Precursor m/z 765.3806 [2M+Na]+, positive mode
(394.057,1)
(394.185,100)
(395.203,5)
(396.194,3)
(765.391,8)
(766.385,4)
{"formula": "C19H25N5O3", "instrument": "Bruker timsTOF Pro 2", "collision_energy": "20 eV", "ccs": "264.1"}
